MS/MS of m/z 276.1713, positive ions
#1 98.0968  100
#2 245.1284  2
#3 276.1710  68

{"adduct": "[M+H]+", "neutral_mass": "275.1634", "formula": "C15H21N3O2", "fragments": "98.0968 C6H12N+", "smiles": "CNC(=O)c1cccc(NC(=O)CN2CCCCC2)c1", "name": "N-methyl-3-[2-(piperidin-1-yl)acetamido]benzamide", "instrument": "Bruker timsTOF Pro 2", "collision_energy": "20 eV", "ccs": "170.3"}
